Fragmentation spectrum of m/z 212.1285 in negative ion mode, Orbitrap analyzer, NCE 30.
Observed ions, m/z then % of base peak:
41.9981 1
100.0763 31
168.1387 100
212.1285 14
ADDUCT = [M-H]-
NEUTRAL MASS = 213.1365
FORMULA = C11H19NO3
NAME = 1-(2,2-dimethylpropanoyl)piperidine-3-carboxylic acid
SMILES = OC(=O)C1CCCN(C(=O)C(C)(C)C)C1
